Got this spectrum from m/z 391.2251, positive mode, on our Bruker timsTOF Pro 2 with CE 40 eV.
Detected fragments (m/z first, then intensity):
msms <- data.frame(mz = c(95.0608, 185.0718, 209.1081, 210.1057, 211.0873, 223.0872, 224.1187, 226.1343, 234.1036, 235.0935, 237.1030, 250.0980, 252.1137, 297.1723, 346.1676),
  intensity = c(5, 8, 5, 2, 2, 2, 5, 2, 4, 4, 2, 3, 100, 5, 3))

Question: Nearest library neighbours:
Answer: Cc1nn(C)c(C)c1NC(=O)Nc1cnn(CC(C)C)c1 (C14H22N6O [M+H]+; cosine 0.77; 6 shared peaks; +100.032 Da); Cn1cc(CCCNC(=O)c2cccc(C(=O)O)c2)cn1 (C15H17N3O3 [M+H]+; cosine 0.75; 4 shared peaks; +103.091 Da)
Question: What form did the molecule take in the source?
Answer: [M+H]+
Question: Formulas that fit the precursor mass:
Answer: C19H35O6P (+1.8 ppm), C22H26N6O (+2.6 ppm), C13H32ClFN6O4 (+5.3 ppm), C16H31ClN6O3 (+8.2 ppm); 61 CHNOPSFCl formulas within 10 ppm
Question: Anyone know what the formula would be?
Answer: C22H26N6O
Question: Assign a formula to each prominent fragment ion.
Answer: 252.1137 C15H14N3O+; 185.0718 C11H9N2O+; 95.0608 C5H7N2+
Question: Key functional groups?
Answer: amide; tertiary amine; benzene ring; piperidine; pyrazole; pyrimidine
Question: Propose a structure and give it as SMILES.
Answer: CCNC(=O)c1cn(-c2ccccc2)nc1C1CCCN(Cc2cncnc2)C1
